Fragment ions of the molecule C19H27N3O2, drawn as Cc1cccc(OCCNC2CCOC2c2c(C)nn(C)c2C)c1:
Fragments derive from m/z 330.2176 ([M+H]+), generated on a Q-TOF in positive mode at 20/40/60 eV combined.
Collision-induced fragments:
<pre>
mz:111.093 ab:13
mz:123.093 ab:25
mz:137.108 ab:5
mz:151.088 ab:7
mz:164.117 ab:7
mz:179.119 ab:15
mz:220.134 ab:25
mz:300.208 ab:6
mz:312.208 ab:6
mz:330.218 ab:100
</pre>
